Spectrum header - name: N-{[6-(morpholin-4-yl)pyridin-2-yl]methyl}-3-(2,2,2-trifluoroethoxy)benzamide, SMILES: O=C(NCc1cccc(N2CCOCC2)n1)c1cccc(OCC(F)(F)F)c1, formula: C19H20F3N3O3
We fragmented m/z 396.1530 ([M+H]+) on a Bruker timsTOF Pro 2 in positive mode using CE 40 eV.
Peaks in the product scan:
106.0658 (33), 111.0246 (29), 133.0769 (59), 147.0922 (28, C9H11N2+), 175.0374 (98, C8H6F3O+), 177.1030 (484), 203.0328 (999, C9H6F3O2+), 396.1542 (140, C19H21F3N3O3+)
